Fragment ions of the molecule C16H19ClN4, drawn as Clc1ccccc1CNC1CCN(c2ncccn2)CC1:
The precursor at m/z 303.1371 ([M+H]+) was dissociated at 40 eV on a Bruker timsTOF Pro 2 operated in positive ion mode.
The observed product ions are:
79.0298 59 C4H3N2+
81.0450 21 C4H5N2+
96.0561 39 C4H6N3+
106.0405 31 C5H4N3+
108.0561 999 C5H6N3+
120.0559 24 C6H6N3+
125.0156 134 C7H6Cl+
133.0637 21 C7H7N3+
134.0718 851 C7H8N3+
147.0797 39 C8H9N3+
160.0875 43 C9H10N3+
162.1031 625 C9H12N3+
